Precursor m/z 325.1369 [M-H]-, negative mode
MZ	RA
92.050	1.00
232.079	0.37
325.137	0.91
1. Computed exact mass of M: 326.1453
2. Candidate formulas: C13H25Cl2FN4 (+0.4 ppm), C18H24ClFO2 (-2.2 ppm), C10H21F2N6O2P (+3.1 ppm), C19H22N2OS (-3.4 ppm); 22 CHNOPSFCl formulas within 5 ppm
3. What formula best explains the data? C19H22N2OS
4. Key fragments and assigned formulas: 232.079 C13H14NOS-; 92.050 C6H6N-
5. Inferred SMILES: S=C(NCC1(c2ccccc2)CCOCC1)Nc1ccccc1
6. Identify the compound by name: 1-phenyl-3-[(4-phenyloxan-4-yl)methyl]thiourea
7. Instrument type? Orbitrap ID-X
8. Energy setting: NCE 20%
